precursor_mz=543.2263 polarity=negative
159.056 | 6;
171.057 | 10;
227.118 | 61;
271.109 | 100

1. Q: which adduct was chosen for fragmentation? [2M-H]-
2. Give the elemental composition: C15H16N2O3
3. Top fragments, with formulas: 271.109 C15H15N2O3-; 227.118 C14H15N2O-; 171.057 C10H7N2O-; 159.056 C9H7N2O-
4. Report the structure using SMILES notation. C(=O)(c1ccc2[nH]ccc2c1)N1CCCC(C(=O)O)C1
5. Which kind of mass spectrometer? Bruker timsTOF Pro 2
6. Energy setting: stepped 20/40/60 eV
7. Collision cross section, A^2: 223.2
